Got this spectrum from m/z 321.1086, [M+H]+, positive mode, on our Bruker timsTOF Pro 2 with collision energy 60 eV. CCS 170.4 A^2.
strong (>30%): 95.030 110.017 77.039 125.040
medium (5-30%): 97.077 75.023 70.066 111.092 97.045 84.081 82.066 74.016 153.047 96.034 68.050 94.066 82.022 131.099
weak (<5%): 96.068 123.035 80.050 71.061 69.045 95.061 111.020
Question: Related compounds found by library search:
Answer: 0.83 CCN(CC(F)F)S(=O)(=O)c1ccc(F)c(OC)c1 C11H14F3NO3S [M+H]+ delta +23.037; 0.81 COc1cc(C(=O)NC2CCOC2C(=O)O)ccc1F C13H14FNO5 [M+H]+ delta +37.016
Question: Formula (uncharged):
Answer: C13H18F2N2O3S
Question: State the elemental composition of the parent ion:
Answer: C13H19F2N2O3S+
Question: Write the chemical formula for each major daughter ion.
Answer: 110.017 C6H3FO+; 95.030 C6H4F+; 77.039 C6H5+
Question: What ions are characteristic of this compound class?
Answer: 77.039 = phenyl
Question: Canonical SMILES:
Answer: COc1cc(S(=O)(=O)N2CCNCC(C)(F)C2)ccc1F
Question: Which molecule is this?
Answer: 6-fluoro-1-(4-fluoro-3-methoxybenzenesulfonyl)-6-methyl-1,4-diazepane
